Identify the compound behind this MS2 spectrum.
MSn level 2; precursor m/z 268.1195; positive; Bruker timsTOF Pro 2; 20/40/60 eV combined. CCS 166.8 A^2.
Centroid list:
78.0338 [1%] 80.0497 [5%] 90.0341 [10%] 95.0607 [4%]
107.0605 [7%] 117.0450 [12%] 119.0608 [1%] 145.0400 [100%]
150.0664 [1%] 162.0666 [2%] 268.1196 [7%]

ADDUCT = [M+H]+
FORMULA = C14H13N5O
SMILES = O=C(c1cnn2ccccc12)N1CCc2nc[nH]c2C1
NAME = 5-{pyrazolo[1,5-a]pyridine-3-carbonyl}-3H,4H,5H,6H,7H-imidazo[4,5-c]pyridine
